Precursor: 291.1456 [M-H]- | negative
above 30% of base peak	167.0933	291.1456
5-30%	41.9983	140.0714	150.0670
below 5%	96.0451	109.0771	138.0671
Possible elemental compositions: C8H21N8O2P (+1.3 ppm), C14H20N4O3 (-2.3 ppm), C14H23ClF2N2 (+3.7 ppm); 8 CHNOPSFCl formulas within 5 ppm
Elemental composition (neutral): C14H20N4O3
Annotate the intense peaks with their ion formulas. 167.0933 C7H11N4O-; 150.0670 C7H8N3O-; 140.0714 C7H10NO2-; 138.0671 C6H8N3O-; 41.9983 CNO-
Indicative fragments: 41.9983 = cyanate
Top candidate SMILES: O=C(C1CC2CCC1O2)N1CCC(c2n[nH]c(=O)[nH]2)CC1
Instrument: Orbitrap ID-X, MSn scans merged into one pseudo-MS2
Energy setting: NCE 20/30/40/45/60 merged
